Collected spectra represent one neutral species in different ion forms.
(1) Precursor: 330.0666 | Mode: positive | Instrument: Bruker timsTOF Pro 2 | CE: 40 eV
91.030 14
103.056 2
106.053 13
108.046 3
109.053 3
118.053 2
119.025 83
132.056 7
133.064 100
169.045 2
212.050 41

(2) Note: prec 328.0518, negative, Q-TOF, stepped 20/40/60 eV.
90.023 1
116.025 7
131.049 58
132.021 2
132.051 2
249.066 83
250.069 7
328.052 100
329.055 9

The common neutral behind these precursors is 329.0593 from 330.0666 as [M+H]+; 329.0591 from 328.0518 as [M-H]-.
FORMULA	C14H11N5O3S
FRAGMENTS	from the [M-H]- precursor, 249.066 C13H7N5O-, 116.025 C6H2N3-
SMILES	CS(=O)(=O)Nc1ccc(-c2noc(-c3cc(C#N)c[nH]3)n2)cc1
NAME	N-{4-[5-(4-cyano-1H-pyrrol-2-yl)-1,2,4-oxadiazol-3-yl]phenyl}methanesulfonamide
